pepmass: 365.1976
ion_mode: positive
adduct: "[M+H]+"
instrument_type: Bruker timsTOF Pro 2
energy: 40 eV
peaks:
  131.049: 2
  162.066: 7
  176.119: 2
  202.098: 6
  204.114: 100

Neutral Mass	364.1899
Precursor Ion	C21H25N4O2+
Fragments	204.114 C11H14N3O+; 202.098 C11H12N3O+; 162.066 C8H8N3O+
Formula	C21H24N4O2
Rdbe	12
Groups	aniline nitrogen; urea; benzene ring; pyridine; pyrrolidine; furan
Smiles	CN(Cc1cc2ccccc2o1)C(=O)NCc1ccnc(N2CCCC2)c1
